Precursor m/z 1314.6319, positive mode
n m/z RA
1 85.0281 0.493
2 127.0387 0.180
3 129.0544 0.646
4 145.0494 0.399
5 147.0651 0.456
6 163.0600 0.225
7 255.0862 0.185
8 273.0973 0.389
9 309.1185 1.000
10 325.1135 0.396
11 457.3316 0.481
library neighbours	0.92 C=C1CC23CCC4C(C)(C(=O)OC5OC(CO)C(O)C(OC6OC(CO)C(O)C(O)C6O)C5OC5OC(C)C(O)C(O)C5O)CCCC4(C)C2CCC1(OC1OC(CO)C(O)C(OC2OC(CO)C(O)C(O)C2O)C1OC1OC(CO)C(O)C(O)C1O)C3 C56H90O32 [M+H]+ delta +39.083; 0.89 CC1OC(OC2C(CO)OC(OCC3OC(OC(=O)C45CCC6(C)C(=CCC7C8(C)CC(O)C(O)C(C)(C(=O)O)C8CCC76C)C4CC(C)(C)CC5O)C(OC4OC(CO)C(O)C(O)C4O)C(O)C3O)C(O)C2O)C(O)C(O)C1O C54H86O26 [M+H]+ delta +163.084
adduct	[M+NH4]+
formula	C60H96O30
precursor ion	C60H100NO30+
rdbe	13
class	Terpene glycosides
smiles	CC1OC(OC2C(CO)OC(OCC3OC(OC(=O)C45CCC(C)(C)CC4C4=CCC6C7(C)CC(O)C(OC8OC(CO)C(O)C(O)C8O)C(C)(C(=O)O)C7CCC6(C)C4(C)CC5)C(OC4OC(CO)C(O)C(O)C4O)C(O)C3O)C(O)C2O)C(O)C(O)C1O
instrument	Orbitrap ID-X
collision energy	20% (normalized)
